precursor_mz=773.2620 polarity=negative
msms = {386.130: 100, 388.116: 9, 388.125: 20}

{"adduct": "[2M-H]-", "neutral_mass": "387.1350", "formula": "C20H22ClN3O3", "precursor_ion": "C40H43Cl2N6O6-", "rdbe": "11", "instrument": "Bruker timsTOF Pro 2", "collision_energy": "20 eV", "ccs": "274.1"}
